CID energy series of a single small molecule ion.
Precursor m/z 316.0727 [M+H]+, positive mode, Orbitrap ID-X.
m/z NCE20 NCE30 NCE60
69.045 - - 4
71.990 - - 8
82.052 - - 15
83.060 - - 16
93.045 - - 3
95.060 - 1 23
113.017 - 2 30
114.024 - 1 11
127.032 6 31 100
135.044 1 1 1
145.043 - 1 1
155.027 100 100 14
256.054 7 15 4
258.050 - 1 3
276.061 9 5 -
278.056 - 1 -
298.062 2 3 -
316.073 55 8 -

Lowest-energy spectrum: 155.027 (C6H7N2OS+) on top. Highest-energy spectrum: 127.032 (C5H7N2S+) on top.
Question: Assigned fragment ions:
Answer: 256.054 C13H10N3OS+, 155.027 C6H7N2OS+, 127.032 C5H7N2S+, 114.024 C4H6N2S+, 113.017 C4H5N2S+, 83.060 C4H7N2+, 82.052 C4H6N2+
Question: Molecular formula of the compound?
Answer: C13H12F3N3OS
Question: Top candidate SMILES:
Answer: Cn1ccnc1SCC(=O)Nc1ccccc1C(F)(F)F
